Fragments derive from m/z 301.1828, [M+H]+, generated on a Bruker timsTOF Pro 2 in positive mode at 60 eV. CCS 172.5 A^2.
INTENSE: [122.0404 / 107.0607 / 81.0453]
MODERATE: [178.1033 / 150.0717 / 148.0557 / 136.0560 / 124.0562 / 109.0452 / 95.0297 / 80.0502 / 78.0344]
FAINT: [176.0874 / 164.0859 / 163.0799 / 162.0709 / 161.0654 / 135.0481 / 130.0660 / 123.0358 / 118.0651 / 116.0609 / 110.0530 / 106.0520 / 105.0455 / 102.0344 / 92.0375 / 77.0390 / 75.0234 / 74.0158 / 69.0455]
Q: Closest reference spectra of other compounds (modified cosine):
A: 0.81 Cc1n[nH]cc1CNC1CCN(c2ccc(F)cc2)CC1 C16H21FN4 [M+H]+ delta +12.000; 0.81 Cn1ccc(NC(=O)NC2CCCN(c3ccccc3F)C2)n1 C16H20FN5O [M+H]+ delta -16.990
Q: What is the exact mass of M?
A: 300.1750
Q: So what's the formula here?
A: C17H21FN4
Q: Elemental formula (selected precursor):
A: C17H22FN4+
Q: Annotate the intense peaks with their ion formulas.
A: 136.0560 C8H7FN+; 122.0404 C7H5FN+; 107.0607 C6H7N2+; 95.0297 C6H4F+; 81.0453 C4H5N2+
Q: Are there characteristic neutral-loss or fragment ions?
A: 109.0452 = fluorobenzyl
Q: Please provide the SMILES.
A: C=Cn1cc(CNC2CCCN(c3ccccc3F)C2)cn1
